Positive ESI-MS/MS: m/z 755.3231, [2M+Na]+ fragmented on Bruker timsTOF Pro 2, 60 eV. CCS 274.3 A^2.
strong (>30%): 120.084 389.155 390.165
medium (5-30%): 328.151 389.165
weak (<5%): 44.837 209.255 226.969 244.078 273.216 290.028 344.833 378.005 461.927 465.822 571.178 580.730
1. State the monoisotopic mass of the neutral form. 366.1667
2. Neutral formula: C18H21F3N4O
3. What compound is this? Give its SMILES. Cn1cc(NC(=O)N2CCC(Cc3ccccc3)CC2)c(C(F)(F)F)n1
